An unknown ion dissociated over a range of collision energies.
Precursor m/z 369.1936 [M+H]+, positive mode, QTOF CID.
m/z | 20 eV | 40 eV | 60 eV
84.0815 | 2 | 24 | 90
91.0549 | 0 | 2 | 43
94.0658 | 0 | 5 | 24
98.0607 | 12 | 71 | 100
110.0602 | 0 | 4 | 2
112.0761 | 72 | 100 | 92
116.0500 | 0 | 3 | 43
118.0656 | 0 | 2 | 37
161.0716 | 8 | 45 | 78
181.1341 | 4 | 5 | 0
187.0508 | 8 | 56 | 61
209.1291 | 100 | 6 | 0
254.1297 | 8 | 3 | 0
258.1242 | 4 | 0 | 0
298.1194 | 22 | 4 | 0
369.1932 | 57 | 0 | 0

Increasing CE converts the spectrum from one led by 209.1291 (C11H17N2O2+) to one led by 98.0607 (C5H8NO+).
Formula: C20H24N4O3
Smiles: N(C(=O)C1CCN(C(=O)N2CCCC2)CC1)c1nc(-c2ccccc2)co1
